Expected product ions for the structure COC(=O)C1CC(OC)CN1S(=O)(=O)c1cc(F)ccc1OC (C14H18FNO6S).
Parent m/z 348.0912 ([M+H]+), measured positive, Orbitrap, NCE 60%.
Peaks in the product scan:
97.0448:100 <C6H6F+>
113.0397:52 <C6H6FO+>
123.0353:49 <C3H9NO2S+>
95.0491:27 <C6H7O+>
68.0494:22 <C4H6N+>
141.0347:19
77.0386:7 <C6H5+>
